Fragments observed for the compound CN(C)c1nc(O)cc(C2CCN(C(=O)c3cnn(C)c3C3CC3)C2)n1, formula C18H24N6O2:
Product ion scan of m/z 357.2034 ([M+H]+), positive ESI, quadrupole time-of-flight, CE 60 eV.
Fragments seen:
dominant:
94.065 121.076 [C7H9N2+]
intermediate:
77.039 80.050 [C5H6N+] 93.045 [C5H5N2+] 93.058 [C6H7N+] 105.045 [C6H5N2+] 106.053 [C6H6N2+] 149.071 [C8H9N2O+]
minor:
66.034 [C4H4N+] 67.054 92.050 [C6H6N+] 104.051 [C7H6N+] 119.061 [C7H7N2+]
CCS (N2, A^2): 183.8
